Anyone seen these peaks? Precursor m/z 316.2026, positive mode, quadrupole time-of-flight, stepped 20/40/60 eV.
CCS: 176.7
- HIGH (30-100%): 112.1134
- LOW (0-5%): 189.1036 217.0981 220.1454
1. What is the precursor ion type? [M+H]+
2. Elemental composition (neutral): C18H25N3O2
3. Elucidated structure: Cc1cc(C)cc(OCc2noc(CN(C)C3CCCC3)n2)c1
